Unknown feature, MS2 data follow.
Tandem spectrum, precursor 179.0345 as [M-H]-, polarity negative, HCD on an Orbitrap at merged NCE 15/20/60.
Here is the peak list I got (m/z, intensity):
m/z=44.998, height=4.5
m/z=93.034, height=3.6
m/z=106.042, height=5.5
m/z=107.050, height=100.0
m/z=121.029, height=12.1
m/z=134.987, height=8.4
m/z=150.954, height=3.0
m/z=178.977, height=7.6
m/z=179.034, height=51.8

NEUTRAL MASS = 180.0423
PRECURSOR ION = C9H7O4-
FRAGMENTS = 107.050 C7H7O-; 106.042 C7H6O-; 44.998 CHO2-
FORMULA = C9H8O4
RDBE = 6
CLASS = Benzenoids > Benzene and substituted derivatives
NP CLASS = Shikimates and Phenylpropanoids > Phenylpropanoids (C6-C3)
GROUPS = carboxylic acid; phenol; benzene ring
SMILES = O=C(O)C(O)=Cc1ccc(O)cc1
NAME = 2-Hydroxy-3-(4-hydroxy-phenyl)-propenoic acid
REPORTED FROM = Haliclona cymaeformis, Ceratodictyon spongiosum
